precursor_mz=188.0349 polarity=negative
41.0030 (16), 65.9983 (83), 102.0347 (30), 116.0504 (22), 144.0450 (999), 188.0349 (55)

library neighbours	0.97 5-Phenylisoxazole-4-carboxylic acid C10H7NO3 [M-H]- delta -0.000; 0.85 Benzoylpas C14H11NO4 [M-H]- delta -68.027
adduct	[M-H]-
neutral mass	189.0426
candidate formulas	C8H9F2NS (-1.1 ppm), C10H7NO3 (-2.2 ppm), C5H8ClN5O (+2.3 ppm), C5H7F4NO2 (+4.7 ppm)
formula	C10H7NO3
fragments	144.0450 C9H6NO-
class	Quinoline carboxylic acids
np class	Alkaloids / Anthranilic acid alkaloids / Acridone alkaloids
smiles	O=C(O)c1cc(=O)c2ccccc2[nH]1
name	kynurenic acid
instrument	Orbitrap ID-X, MSn scans merged into one pseudo-MS2
collision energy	merged NCE 15/20/40/60
